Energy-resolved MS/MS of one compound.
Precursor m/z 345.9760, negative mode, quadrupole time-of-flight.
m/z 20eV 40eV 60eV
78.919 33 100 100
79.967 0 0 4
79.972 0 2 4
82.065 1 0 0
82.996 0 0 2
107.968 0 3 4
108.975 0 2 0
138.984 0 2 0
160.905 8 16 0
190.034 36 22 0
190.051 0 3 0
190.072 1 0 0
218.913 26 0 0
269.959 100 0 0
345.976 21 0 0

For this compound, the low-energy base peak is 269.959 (C10H9BrNOS-) and the high-energy base peak is 78.919 (Br-).
Question: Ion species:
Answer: [M-H]-
Question: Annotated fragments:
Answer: 269.959 C10H9BrNOS-, 190.034 C10H8NOS-, 160.905 C4H2BrS-, 78.919 Br-
Question: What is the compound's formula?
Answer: C12H14BrNO4S
Question: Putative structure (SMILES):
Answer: COCC1(C(=O)O)CCCN1C(=O)c1sccc1Br
